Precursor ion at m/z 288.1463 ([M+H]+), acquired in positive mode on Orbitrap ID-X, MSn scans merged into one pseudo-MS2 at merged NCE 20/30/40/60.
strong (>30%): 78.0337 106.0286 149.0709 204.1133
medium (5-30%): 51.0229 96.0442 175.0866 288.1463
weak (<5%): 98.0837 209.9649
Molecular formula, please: C14H17N5O2. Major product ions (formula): 204.1133 C11H14N3O+, 106.0286 C6H4NO+, 78.0337 C5H4N+. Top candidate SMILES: Cc1nc(CN2CCN(C(=O)c3cccnc3)CC2)no1. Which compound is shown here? 1-[(5-methyl-1,2,4-oxadiazol-3-yl)methyl]-4-(pyridine-3-carbonyl)piperazine.
